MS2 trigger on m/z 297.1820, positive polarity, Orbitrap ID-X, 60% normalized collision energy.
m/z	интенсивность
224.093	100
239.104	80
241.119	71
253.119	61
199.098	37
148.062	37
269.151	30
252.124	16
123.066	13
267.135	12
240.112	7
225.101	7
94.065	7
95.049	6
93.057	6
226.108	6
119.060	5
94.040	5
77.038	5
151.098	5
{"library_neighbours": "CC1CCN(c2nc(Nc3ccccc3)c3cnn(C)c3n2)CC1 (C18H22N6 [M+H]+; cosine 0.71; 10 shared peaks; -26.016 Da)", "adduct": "[M+H]+", "neutral_mass": "296.1749", "formula": "C16H20N6", "precursor_ion": "C16H21N6+", "rdbe": "10", "smiles": "CCN(CC)c1nc(Nc2ccccc2)c2cnn(C)c2n1"}
